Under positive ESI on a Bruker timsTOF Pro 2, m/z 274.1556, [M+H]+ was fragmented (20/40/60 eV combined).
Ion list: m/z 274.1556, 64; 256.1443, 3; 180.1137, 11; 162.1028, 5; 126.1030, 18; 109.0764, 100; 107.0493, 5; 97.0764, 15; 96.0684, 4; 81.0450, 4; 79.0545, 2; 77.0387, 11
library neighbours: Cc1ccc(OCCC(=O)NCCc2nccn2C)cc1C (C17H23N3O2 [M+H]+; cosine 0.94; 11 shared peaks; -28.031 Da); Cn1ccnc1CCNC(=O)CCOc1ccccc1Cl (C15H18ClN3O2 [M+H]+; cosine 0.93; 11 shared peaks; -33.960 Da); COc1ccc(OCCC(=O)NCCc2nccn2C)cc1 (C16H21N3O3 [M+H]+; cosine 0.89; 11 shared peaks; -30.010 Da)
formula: C15H19N3O2
fragments: 180.1137 C9H14N3O+; 126.1030 C6H12N3+; 109.0764 C6H9N2+; 97.0764 C5H9N2+; 77.0387 C6H5+
groups: amide; benzene ring; imidazole
smiles: N(CCc1nccn1C)C(=O)CCOc1ccccc1
